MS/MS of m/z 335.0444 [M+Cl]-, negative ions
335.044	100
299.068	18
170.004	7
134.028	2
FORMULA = C10H15F3N2O3S
SMILES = O=C(NCC1(C(F)(F)F)CC1)N1CCS(=O)(=O)CC1
INSTRUMENT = Orbitrap ID-X
COLLISION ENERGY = 15% (normalized)
